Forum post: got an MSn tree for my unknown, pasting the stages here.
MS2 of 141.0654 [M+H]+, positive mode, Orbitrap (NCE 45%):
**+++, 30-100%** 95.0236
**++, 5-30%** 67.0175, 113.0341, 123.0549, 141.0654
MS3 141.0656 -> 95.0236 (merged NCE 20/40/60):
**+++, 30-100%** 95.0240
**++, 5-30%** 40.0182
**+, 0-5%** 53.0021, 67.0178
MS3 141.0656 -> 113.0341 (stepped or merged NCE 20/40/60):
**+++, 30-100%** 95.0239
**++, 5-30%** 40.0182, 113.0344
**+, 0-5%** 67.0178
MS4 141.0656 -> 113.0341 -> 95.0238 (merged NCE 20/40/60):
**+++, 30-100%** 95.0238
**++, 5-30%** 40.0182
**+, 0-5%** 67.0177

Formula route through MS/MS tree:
C6H9N2O2+ -(C2H6O)-> C4H3N2O+
C6H9N2O2+ -(C2H4)-> C4H5N2O2+ -(H2O)-> C4H3N2O+
{"formula": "C6H8N2O2", "smiles": "CCn1ccc(C(=O)O)n1", "name": "1-Ethyl-1H-pyrazole-3-carboxylic acid"}
